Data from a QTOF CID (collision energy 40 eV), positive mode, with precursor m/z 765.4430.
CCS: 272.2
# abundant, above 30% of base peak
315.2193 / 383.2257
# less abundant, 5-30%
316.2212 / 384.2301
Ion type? [2M+H]+. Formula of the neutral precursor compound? C19H28F2N4O2. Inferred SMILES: O=C(C1CCC(OC(F)F)CC1)N1CCC(c2nnc3n2CCCC3)CC1.
